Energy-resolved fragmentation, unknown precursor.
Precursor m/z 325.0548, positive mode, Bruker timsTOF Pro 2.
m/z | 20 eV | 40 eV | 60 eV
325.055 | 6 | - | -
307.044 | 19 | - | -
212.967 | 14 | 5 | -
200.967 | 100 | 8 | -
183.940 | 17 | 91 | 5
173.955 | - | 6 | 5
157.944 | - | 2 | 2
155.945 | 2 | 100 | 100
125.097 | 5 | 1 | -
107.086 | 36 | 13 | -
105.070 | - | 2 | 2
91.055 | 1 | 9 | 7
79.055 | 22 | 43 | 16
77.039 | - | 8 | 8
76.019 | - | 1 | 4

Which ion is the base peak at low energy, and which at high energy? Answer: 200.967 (C6H6BrN2O+) and 155.945 (C5H3BrN+), respectively.
ADDUCT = [M+H]+
FORMULA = C14H17BrN2O2
SMILES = OC1CCN(C(=O)c2ncccc2Br)C12CCCC2
